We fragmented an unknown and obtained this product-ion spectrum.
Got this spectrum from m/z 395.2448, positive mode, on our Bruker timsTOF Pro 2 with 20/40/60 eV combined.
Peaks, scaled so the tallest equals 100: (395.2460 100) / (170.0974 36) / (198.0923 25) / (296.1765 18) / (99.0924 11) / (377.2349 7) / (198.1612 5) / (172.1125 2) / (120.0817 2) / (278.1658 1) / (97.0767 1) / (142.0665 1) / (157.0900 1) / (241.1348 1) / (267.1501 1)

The [M+H]+ assignment implies a neutral mass of 395.2448 - 1.0073 = 394.2375 Da.
Formula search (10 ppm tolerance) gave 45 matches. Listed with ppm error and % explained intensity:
C23H30N4O2 +1.6 ppm, 100%
C18H31ClN8 +3.8 ppm, 73%
C16H27FN10O +5.6 ppm, 100%
C19H26N10 +8.5 ppm, 67%
Rather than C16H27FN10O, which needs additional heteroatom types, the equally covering C23H30N4O2 is selected (+1.6 ppm, RDBE 11).
Product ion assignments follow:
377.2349 C23H29N4O+, loss of water (H2O)
296.1765 C18H22N3O+, loss of C5H9NO
198.1612 C10H20N3O+, loss of C13H11NO
198.0923 C13H12NO+, loss of C10H19N3O
170.0974 C12H12N+, loss of C11H19N3O2
99.0924 C5H11N2+, loss of C18H20N2O2
The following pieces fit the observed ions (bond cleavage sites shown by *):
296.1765 *CN1CCN(C(=O)Cc2c(C)nc3ccccc3c2C)CC1
198.1612 *N1CCN(CC(=O)N2CCCC2)CC1
198.0923 *C(=O)Cc1c(C)nc2ccccc2c1C
170.0974 *Cc1c(C)nc2ccccc2c1C
Thus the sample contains 2-{4-[2-(2,4-dimethylquinolin-3-yl)acetyl]piperazin-1-yl}-1-(pyrrolidin-1-yl)ethan-1-one (C23H30N4O2), drawn as C(=O)(CN1CCN(C(=O)Cc2c(C)nc3ccccc3c2C)CC1)N1CCCC1.
